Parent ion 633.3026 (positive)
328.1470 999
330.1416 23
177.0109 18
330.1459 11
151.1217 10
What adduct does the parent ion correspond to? [2M+Na]+
Which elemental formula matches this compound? C16H23N3OS
Molecular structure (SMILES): O=C(NCCc1nccs1)N1CC2CC3CC(C2)CC1C3
Substance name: N-[2-(1,3-thiazol-2-yl)ethyl]-4-azatricyclo[4.3.1.1,3,8]undecane-4-carboxamide
MS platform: Bruker timsTOF Pro 2
Energy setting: 60 eV
Collision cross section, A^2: 251.6
